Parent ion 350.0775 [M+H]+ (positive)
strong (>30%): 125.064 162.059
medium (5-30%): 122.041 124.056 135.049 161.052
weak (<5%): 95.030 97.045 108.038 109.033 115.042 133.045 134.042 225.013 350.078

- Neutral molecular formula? C16H13F2N3O2S
- Sum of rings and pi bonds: 11
- Deduced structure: c1c(S(=O)(=O)Nc2cc(C)ccc2F)cnn1-c1ccccc1F
- Which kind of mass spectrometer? Bruker timsTOF Pro 2
- Energy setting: 40 eV
- Collision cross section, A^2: 177.2
